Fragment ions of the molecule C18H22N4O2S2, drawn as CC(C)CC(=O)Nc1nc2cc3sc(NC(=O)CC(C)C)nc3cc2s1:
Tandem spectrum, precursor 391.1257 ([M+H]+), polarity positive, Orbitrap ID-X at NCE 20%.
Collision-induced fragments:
57.0696; 4 C4H9+ | 71.0852; 5 | 149.0231; 21 | 167.0338; 7 | 307.0680; 100 C13H15N4OS2+ | 391.1255; 45 C18H23N4O2S2+
